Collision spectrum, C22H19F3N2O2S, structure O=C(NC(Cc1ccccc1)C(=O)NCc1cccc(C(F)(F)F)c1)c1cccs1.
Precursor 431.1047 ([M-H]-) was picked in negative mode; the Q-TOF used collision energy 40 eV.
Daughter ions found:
mz <- c(97.0044, 126.0018, 131.0505, 145.0262, 165.9968, 200.0327, 256.0477, 304.0972)
intensity <- c(30, 11, 13, 13, 8, 11, 100, 42)
annotation <- c(NA, "C5H4NOS-", "C9H7O-", "C7H4F3-", "C7H4NO2S-", "C9H5F3NO-", NA, NA)
Collision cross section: 200.1
